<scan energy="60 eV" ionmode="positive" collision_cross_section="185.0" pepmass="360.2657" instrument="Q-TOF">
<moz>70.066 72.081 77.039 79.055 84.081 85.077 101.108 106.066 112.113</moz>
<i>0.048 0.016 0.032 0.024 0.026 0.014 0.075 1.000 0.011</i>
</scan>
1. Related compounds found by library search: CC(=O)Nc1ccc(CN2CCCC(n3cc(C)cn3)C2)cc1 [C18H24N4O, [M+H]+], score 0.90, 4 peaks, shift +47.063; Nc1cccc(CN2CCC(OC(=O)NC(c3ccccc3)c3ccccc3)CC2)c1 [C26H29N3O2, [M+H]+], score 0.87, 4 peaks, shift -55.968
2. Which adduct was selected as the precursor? [M+H]+
3. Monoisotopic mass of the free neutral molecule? 359.2573
4. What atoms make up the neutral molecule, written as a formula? C21H33N3O2
5. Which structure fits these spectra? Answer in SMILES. CCN(C)C1CCN(C(=O)Cc2ccc(NC(=O)CC(C)(C)C)cc2)C1
